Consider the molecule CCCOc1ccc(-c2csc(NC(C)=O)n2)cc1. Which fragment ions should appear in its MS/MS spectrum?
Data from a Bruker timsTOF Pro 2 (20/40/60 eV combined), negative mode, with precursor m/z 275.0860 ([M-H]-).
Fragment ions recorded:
strong (>30%): 83.0251 147.9995 232.0312 [C11H8N2O2S-] 275.0865 [C14H15N2O2S-]
medium (5-30%): 118.0300 189.0124 [C9H5N2OS-] 190.0206 [C9H6N2OS-] 233.0756 [C12H13N2OS-]
weak (<5%): 233.0399 [C11H9N2O2S-]
CCS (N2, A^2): 172.8
